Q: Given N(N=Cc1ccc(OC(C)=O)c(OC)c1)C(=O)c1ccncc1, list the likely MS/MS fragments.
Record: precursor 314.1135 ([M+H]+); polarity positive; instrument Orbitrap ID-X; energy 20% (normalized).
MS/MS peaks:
strong (>30%): 272.1029 [C14H14N3O3+] 314.1135 [C16H16N3O4+]
medium (5-30%): 80.0493 [C5H6N+] 123.0551 [C6H7N2O+] 150.0548 [C8H8NO2+]
